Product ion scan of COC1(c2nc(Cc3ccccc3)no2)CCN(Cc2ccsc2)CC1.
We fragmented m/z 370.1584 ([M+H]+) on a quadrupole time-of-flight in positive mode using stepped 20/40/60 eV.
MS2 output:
W (<5%): 91.0550 [C7H7+]	240.1136 [C14H14N3O+]
M (5-30%): 210.0956 [C11H16NOS+]	338.1329 [C19H20N3OS+]
S (>30%): 97.0113 [C5H5S+]	370.1585 [C20H24N3O2S+]
